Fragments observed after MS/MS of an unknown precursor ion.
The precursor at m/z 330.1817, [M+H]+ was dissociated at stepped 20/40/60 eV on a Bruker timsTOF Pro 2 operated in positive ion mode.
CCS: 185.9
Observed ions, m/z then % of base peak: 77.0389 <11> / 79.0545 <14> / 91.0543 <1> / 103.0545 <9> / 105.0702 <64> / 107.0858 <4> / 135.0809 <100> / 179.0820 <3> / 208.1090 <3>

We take [M+H]+, so the intact neutral weighs 330.1817 - 1.0073 = 329.1744 Da.
Mass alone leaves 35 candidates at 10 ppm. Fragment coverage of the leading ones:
C11H23N9OS -0.6 ppm, 100%
C18H23N3O3 +1.5 ppm, 100%
C14H19N9O +9.6 ppm, 100%
Tied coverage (C18H23N3O3 / C14H19N9O). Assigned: C18H23N3O3 | +1.5 ppm | RDBE 9
Going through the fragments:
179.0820 C9H11N2O2+, loss of C9H13NO
135.0809 C9H11O+, loss of C9H13N3O2
107.0858 C8H11+, loss of C10H13N3O3
105.0702 C8H9+, loss of C10H15N3O3
103.0545 C8H7+, loss of C10H17N3O3
79.0545 C6H7+, loss of C12H17N3O3
77.0389 C6H5+, loss of C12H19N3O3; phenyl
Observed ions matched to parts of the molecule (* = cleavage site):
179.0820 *C(=O)c1c(C)nc(C(C)C)[nH]c1=O
135.0809 *Cc1ccc(C)cc1OC
107.0858 *Cc1ccc(C)cc1*
105.0702 *Cc1ccc(C)cc1*
Conclusion: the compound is COc1cc(C)ccc1CNC(=O)c1c(C)nc(C(C)C)[nH]c1=O, formula C18H23N3O3.
